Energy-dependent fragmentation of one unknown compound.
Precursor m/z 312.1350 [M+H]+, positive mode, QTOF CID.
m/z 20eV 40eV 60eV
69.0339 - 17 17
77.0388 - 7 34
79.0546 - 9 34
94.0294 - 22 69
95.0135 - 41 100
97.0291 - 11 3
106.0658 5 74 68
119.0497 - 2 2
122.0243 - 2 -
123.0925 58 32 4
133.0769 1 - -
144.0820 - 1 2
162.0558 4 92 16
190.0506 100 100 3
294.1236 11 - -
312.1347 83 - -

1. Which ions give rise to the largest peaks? 294.1236 C17H16N3O2+, 190.0506 C10H8NO3+, 162.0558 C9H8NO2+, 123.0925 C7H11N2+, 106.0658 C7H8N+, 94.0294 C5H4NO+, 77.0388 C6H5+, 69.0339 C4H5O+
2. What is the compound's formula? C17H17N3O3
3. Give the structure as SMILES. Cc1cccc(CNC(=O)Cc2nc(-c3ccco3)oc2C)n1
